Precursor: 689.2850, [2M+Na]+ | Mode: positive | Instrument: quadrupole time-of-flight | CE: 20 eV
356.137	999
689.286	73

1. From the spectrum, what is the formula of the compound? C20H19N3O2
2. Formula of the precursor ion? C40H38N6NaO4+
3. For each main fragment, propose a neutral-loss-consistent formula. 356.137 C20H19N3NaO2+
